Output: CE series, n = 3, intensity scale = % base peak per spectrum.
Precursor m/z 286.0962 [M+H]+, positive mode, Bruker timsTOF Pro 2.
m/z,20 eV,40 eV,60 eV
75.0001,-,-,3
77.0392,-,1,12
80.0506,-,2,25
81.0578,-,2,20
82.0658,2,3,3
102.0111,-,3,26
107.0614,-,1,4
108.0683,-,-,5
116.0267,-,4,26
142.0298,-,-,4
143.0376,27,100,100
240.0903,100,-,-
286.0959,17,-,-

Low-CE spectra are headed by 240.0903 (C11H15ClN3O+); high-CE spectra are headed by 143.0376 (C6H8ClN2+).
Major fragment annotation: 240.0903 C11H15ClN3O+, 143.0376 C6H8ClN2+, 81.0578 C5H7N+, 80.0506 C5H6N+. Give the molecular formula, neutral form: C12H16ClN3O3. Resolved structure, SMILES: Cc1nn(CC(=O)NC2(C(=O)O)CCC2)c(C)c1Cl.
